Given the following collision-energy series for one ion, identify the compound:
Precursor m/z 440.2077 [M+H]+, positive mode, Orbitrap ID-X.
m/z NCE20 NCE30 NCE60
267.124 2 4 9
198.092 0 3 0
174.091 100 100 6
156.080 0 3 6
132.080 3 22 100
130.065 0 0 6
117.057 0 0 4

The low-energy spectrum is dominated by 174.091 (C11H12NO+), the high-energy spectrum by 132.080 (C9H10N+).
FRAGMENTS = 174.091 C11H12NO+, 132.080 C9H10N+
FORMULA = C26H25N5O2
SMILES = CC(=O)N1CCC(NC(=O)c2cc(-c3ccccc3)nc3c2c(C)nn3C)c2ccccc21
